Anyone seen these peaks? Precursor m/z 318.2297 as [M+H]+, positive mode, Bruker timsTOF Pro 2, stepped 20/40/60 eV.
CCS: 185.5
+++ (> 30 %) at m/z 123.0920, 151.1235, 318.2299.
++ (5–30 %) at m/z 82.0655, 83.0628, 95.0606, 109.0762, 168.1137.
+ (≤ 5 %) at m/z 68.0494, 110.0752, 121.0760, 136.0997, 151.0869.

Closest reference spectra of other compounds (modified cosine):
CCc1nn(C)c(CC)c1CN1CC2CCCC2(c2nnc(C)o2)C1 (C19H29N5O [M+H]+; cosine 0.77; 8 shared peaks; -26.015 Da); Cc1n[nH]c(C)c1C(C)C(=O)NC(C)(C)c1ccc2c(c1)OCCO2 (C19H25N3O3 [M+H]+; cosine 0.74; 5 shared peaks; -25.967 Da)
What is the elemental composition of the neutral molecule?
C17H27N5O
Substructures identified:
amide, pyrazole
Proposed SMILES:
Cc1nn(C)c(C)c1CC(=O)NC(c1cnn(C)c1)C(C)(C)C
